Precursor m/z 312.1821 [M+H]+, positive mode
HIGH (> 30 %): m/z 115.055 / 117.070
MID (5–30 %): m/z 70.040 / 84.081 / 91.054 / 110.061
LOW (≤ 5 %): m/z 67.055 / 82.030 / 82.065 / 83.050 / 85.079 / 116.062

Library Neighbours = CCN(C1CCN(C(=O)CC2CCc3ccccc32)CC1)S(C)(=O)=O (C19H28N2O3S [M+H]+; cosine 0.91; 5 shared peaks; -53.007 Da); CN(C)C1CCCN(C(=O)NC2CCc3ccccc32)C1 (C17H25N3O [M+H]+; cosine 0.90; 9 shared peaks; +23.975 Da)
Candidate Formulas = C17H21N5O (+0.7 ppm), C13H29NO5S (-5.9 ppm), C17H26FNOS (+9.4 ppm); 20 CHNOPSFCl formulas within 10 ppm
Formula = C17H21N5O
Fragments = 117.070 C9H9+; 115.055 C9H7+; 91.054 C7H7+; 84.081 C5H10N+; 70.040 C2H4N3+
Groups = urea, benzene ring, piperidine
Smiles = O=C(NC1CCc2ccccc21)N1CCC(n2cncn2)CC1
Instrument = Bruker timsTOF Pro 2
Collision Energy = 60 eV
Ccs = 164.4
